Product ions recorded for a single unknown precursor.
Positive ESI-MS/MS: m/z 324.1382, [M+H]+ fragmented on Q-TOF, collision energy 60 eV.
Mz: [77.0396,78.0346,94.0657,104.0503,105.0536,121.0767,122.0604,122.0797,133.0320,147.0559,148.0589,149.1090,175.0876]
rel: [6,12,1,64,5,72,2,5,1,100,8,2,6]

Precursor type [M+H]+; M(neutral) = 324.1382 - 1.0073 = 323.1309 Da.
Accurate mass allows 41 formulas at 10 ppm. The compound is C15H21N3O3S (+1.7 ppm, 7 rings plus double bonds).
With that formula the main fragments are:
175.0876 C10H11N2O+, loss of C5H11NO2S
147.0559 C8H7N2O+, loss of C7H15NO2S
121.0767 C7H9N2+, loss of C8H13NO3S
104.0503 C7H6N+, loss of C8H16N2O3S
78.0346 C5H4N+, loss of C10H18N2O3S
Bond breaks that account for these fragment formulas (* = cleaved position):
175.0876 *C(=O)Nc1ccc(C2CCC2)cn1
78.0346 *c1ccc(*)nc1
Taken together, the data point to CC1(NC(=O)Nc2ccc(C3CCC3)cn2)CCS(=O)(=O)C1 (C15H21N3O3S).
